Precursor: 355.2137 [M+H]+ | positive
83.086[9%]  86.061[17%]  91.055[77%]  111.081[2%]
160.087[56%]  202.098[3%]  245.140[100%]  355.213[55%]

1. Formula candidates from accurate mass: C17H27FN4O3 (-0.8 ppm), C20H26N4O2 (+2.4 ppm), C19H31ClN2O2 (-2.8 ppm); 38 CHNOPSFCl formulas within 10 ppm
2. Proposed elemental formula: C20H26N4O2
3. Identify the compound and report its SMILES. CC1(C)CC(C(=O)N2CCOCC2c2ncnn2Cc2ccccc2)C1
4. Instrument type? Bruker timsTOF Pro 2
5. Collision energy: 20/40/60 eV combined
6. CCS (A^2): 187.9
